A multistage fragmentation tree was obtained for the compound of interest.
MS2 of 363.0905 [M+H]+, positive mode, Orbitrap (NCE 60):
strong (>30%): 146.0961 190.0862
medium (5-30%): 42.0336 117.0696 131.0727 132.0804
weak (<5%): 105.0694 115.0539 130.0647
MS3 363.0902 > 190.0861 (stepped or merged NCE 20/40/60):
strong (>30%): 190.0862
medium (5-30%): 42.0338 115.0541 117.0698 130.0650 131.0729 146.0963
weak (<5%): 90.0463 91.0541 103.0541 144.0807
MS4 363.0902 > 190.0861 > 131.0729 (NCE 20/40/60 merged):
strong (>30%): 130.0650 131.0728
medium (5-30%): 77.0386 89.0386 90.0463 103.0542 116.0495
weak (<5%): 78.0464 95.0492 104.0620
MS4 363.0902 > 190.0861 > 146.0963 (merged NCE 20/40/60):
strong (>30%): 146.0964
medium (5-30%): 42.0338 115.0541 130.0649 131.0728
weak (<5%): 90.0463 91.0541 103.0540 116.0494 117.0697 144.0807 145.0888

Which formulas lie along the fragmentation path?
C18H17ClFN2O3+ -(C7H5ClFNO)-> C11H12NO2+ -(C2H3O2)-> C9H9N+
C18H17ClFN2O3+ -(C7H5ClFNO)-> C11H12NO2+ -(CO2)-> C10H12N+
Formula: C18H16ClFN2O3
Smiles: COC(=O)N1CCc2ccccc2C1C(=O)Nc1ccc(F)c(Cl)c1
